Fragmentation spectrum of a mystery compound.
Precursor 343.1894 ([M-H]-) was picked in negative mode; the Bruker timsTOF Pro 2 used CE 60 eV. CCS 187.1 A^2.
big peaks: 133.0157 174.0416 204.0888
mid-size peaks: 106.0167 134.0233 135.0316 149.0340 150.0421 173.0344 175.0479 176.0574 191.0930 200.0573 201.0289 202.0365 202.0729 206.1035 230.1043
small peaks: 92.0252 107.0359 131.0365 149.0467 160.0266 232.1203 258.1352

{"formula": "C17H24N6O2", "smiles": "CC(C)(C)n1ncc2c(=O)[nH]c(N3CCCC3C(=O)NC3CC3)nc21", "name": "1-{1-tert-butyl-4-oxo-1H,4H,5H-pyrazolo[3,4-d]pyrimidin-6-yl}-N-cyclopropylpyrrolidine-2-carboxamide"}
